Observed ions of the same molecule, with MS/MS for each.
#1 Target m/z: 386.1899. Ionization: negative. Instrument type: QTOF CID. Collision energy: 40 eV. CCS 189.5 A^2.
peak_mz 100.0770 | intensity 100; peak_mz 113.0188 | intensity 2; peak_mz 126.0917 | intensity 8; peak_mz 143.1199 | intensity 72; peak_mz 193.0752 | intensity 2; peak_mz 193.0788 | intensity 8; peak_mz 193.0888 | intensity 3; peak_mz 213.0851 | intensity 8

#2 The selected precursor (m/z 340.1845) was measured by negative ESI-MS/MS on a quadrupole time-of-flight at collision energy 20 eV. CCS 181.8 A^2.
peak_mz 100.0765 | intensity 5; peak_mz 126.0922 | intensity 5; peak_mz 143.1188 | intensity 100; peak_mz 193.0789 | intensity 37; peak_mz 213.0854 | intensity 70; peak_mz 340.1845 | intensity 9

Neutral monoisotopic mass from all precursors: 341.1917 from 386.1899 as [M+HCOO]-; 341.1918 from 340.1845 as [M-H]-.
Which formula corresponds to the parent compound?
C17H25F2N3O2
Peak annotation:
from the [M-H]- precursor, 213.0854 C10H11F2N2O-, 143.1188 C7H15N2O-, 126.0922 C7H12NO-, 100.0765 C5H10NO-
Best-matching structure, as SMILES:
CCC(NC(=O)NC(C)CC(=O)NC(C)C)c1cc(F)ccc1F
